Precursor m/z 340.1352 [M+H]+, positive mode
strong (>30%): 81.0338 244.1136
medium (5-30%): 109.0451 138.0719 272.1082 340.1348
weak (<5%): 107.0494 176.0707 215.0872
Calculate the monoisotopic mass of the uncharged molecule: 339.1271. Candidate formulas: C20H18FNO3 (+2.5 ppm), C16H17N7S (+3.9 ppm), C7H21Cl2F2N9 (+4.2 ppm), C15H24F3NS2 (-6.8 ppm), C18H18ClN5 (+8.4 ppm); 55 CHNOPSFCl formulas within 10 ppm. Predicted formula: C20H18FNO3. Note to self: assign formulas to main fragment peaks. 272.1082 C16H15FNO2+, 244.1136 C15H15FNO+, 138.0719 C8H9FN+, 109.0451 C7H6F+, 81.0338 C5H5O+. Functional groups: amide, benzene ring, furan, aryl fluoride. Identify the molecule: N-[(2-fluorophenyl)methyl]-N-[(furan-2-yl)methyl]-2-phenoxyacetamide. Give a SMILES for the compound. O=C(COc1ccccc1)N(Cc1ccco1)Cc1ccccc1F. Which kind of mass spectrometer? Bruker timsTOF Pro 2. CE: 20 eV. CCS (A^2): 178.1.
